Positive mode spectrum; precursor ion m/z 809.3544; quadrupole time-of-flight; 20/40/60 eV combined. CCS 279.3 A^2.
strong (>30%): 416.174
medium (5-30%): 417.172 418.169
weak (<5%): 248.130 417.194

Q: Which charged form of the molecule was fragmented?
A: [2M+Na]+
Q: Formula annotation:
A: C20H28ClN3O3
Q: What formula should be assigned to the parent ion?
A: C40H56Cl2N6NaO6+
Q: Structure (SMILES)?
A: CC(=O)N1CCN(C(=O)NCCc2ccc(Cl)cc2)CCC12CCOCC2
Q: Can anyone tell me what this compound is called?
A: 7-acetyl-N-[2-(4-chlorophenyl)ethyl]-3-oxa-7,10-diazaspiro[5.6]dodecane-10-carboxamide
